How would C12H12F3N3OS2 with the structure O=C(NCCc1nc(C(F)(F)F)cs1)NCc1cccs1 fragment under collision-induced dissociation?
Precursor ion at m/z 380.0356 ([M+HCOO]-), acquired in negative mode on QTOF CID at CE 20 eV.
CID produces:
+++ over 30%: [334.027 [C12H11F3N3OS2-] 167.028 165.994 [C5H3F3NS-] 155.028 [C6H7N2OS-]]
+ up to 5%: [177.995]
